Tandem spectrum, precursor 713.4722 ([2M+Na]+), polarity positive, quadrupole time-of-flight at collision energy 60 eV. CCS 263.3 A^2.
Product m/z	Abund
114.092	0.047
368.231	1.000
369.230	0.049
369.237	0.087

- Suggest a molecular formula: C20H31N3O2
- What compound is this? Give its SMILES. Cc1ccc(CN2CCCN(C(=O)CN3CCOCC3C)CC2)cc1
- Name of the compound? 2-[(3R)-3-methylmorpholin-4-yl]-1-{4-[(4-methylphenyl)methyl]-1,4-diazepan-1-yl}ethan-1-one
